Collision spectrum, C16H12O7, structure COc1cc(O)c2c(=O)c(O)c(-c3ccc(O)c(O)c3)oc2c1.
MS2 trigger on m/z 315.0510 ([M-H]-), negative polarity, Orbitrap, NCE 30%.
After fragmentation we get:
peak 121.029 / 24
peak 149.024 / 2 [C8H5O3-]
peak 165.019 / 100 [C8H5O4-]
peak 193.013 / 15 [C9H5O5-]
peak 287.055 / 7 [C15H11O6-]
peak 300.026 / 18 [C15H8O7-]
peak 315.050 / 38 [C16H11O7-]
